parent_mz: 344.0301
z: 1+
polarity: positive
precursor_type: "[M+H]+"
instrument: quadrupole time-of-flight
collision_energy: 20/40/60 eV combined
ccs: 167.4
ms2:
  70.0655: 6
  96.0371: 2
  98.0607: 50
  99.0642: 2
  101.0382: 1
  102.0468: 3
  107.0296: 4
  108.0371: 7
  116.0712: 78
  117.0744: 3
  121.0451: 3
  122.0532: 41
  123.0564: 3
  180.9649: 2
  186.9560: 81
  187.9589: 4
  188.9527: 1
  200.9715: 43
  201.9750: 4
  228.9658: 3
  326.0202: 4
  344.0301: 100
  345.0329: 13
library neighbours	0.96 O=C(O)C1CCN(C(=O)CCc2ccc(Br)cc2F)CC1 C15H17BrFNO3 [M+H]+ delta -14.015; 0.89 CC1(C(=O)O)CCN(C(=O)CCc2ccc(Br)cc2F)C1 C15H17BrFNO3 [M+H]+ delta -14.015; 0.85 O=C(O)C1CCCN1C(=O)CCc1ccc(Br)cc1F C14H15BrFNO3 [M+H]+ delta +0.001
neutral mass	343.0219
formula	C14H15BrFNO3
precursor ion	C14H16BrFNO3+
diagnostic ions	70.0655 = pyrrolinium (proline/pyrrolidine immonium)
smiles	O=C(O)C1CCN(C(=O)CCc2ccc(Br)cc2F)C1
name	1-[3-(4-bromo-2-fluorophenyl)propanoyl]pyrrolidine-3-carboxylic acid
